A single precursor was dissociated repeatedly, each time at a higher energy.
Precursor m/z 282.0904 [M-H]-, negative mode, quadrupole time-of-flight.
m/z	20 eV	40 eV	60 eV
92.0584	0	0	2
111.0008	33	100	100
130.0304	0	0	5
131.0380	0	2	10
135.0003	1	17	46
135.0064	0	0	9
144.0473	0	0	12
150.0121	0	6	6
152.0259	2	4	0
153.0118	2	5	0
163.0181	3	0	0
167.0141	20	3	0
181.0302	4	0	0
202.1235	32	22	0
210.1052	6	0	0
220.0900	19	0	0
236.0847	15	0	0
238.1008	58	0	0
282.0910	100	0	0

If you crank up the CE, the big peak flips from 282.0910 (C14H17ClNO3-) to 111.0008 (C6H4Cl-).
Formula	C14H18ClNO3
Name	2-[1-(4-chlorophenyl)-N-(2,2-dimethylpropyl)formamido]acetic acid
Smiles	CC(C)(C)CN(CC(=O)O)C(=O)c1ccc(Cl)cc1
